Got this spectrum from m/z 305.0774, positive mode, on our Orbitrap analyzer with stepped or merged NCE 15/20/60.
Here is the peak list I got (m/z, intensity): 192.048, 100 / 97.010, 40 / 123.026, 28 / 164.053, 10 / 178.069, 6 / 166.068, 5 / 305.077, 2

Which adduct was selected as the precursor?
[M+H]+
Assigned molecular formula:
C15H16N2OS2
Putative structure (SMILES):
CCc1cc2c(cc(C(=O)NCc3cccs3)n2C)s1
What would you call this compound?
2-ETHYL-4-METHYL-N-[(THIOPHEN-2-YL)METHYL]-4H-THIENO[3,2-B]PYRROLE-5-CARBOXAMIDE
